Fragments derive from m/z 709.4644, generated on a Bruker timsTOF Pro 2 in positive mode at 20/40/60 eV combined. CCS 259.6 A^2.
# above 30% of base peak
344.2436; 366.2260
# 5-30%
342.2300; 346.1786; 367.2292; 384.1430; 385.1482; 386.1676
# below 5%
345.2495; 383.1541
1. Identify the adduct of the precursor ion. [2M+Na]+
2. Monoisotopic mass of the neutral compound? 343.2372
3. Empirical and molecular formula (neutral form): C19H29N5O
